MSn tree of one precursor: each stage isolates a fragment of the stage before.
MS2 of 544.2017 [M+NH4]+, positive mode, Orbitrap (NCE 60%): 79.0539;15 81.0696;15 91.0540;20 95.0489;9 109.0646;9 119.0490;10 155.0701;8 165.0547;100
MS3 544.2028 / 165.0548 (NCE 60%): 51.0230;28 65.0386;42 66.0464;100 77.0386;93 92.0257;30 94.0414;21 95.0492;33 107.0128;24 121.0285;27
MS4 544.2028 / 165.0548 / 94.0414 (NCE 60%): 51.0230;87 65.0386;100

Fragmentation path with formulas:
C24H34NO13+, minus C15H25NO10 gives C9H9O3+, minus C3H3O2 gives C6H6O+
formula: C24H30O13
smiles: COc1ccc(C(=O)OC2C3C=COC(OC4OC(CO)C(O)C(O)C4O)C3C3(CO)OC23)cc1OC
name: 6-O-Veratroylcatalpol
